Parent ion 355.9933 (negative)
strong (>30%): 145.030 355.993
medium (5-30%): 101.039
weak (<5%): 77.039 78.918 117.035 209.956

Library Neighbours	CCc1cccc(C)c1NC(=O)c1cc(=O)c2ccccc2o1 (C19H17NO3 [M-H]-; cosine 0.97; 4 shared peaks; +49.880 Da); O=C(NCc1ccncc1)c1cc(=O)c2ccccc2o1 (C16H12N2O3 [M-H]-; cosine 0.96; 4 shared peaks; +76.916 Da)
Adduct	[M-H]-
Neutral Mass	357.0001
Formula	C17H12BrNO3
Fragments	145.030 C9H5O2-; 101.039 C8H5-
Smiles	Cc1cc(Br)ccc1NC(=O)c1cc(=O)c2ccccc2o1
Name	N-(4-bromo-2-methylphenyl)-4-oxo-4H-chromene-2-carboxamide
Instrument	Bruker timsTOF Pro 2
Collision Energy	20/40/60 eV combined
Ccs	175.6
